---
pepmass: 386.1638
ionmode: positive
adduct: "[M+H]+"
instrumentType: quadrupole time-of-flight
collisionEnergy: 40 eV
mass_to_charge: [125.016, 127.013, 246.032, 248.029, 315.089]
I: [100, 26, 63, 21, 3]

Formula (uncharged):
C21H24ClN3O2
SMILES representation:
O=C(c1ccc(=O)n(Cc2ccccc2Cl)c1)N1CCC(N2CCCC2)C1
